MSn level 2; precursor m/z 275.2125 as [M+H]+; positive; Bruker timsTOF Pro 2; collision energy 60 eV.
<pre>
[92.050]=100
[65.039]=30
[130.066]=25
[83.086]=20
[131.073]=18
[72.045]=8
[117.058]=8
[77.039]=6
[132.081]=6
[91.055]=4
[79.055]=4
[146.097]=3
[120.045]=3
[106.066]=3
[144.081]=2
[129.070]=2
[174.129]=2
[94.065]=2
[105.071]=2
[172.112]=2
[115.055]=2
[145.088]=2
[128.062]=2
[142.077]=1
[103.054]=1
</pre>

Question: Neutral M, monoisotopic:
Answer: 274.2045
Question: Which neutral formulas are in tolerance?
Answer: C17H26N2O (+2.6 ppm), C15H31O2P (-3.4 ppm), C16H31ClO (-4.1 ppm); 6 CHNOPSFCl formulas within 10 ppm
Question: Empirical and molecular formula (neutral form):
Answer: C17H26N2O
Question: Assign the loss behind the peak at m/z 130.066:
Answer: C8H19NO
Question: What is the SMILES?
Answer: CCN(CC)C(=O)c1cccc(NC2CCCCC2)c1
Question: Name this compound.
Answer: 3-(cyclohexylamino)-N,N-diethylbenzamide
